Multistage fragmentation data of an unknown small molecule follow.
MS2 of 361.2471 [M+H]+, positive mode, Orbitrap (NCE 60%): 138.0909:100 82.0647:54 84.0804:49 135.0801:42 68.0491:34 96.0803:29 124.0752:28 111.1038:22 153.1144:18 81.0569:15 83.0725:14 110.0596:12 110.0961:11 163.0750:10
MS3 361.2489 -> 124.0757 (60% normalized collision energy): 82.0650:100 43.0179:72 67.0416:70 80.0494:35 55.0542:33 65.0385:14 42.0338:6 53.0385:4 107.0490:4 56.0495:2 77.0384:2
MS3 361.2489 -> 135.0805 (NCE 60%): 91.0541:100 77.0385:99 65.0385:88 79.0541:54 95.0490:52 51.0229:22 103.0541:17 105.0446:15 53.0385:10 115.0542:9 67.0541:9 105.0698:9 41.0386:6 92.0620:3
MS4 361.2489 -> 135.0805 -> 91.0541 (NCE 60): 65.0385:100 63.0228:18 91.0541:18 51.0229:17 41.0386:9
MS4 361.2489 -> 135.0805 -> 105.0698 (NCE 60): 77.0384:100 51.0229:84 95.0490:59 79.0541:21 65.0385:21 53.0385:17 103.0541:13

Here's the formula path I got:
C21H33N2O3+ -(C14H23NO2)-> C7H10NO+
C21H33N2O3+ -(C12H22N2O2)-> C9H11O+ -(C2H4O)-> C7H7+
C21H33N2O3+ -(C12H22N2O2)-> C9H11O+ -(CH2O)-> C8H9+
FORMULA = C21H32N2O3
CLASS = Piperidines / N-acylpiperidines
SMILES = Cc1cc(C)cc(OCC(=O)N2CCCCC2CCN2CCOCC2)c1
